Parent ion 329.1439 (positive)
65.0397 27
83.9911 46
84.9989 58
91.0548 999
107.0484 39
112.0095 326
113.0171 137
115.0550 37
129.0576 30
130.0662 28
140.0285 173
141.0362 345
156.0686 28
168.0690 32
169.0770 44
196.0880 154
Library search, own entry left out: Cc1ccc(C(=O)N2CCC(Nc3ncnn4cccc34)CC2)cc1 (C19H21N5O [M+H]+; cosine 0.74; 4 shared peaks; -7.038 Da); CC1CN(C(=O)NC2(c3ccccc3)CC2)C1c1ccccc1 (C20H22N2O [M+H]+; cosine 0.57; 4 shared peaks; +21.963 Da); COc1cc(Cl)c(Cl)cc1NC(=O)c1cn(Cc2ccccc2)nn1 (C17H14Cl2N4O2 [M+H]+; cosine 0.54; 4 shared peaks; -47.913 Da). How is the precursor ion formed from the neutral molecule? [M+H]+. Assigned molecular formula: C17H20N4OS. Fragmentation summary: 140.0285 C5H6N3S+, 113.0171 C4H5N2S+, 112.0095 C4H4N2S+, 91.0548 C7H7+. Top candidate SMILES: O=C(CNc1cncc(SCc2ccccc2)n1)N1CCCC1. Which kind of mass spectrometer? Bruker timsTOF Pro 2. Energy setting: 60 eV. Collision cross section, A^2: 184.9.
